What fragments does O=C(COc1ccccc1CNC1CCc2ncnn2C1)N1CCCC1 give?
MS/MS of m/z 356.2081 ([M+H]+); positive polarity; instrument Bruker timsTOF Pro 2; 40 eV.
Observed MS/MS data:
121.066;100 (C8H9O+) / 190.123;50 (C12H16NO+) / 112.076;31 (C6H10NO+) / 84.082;30 (C5H10N+) / 91.055;23 (C7H7+) / 218.118;15 (C13H16NO2+) / 93.071;9 (C7H9+) / 70.066;3 (C4H8N+) / 82.066;2 (C5H8N+) / 83.074;2 (C5H9N+)
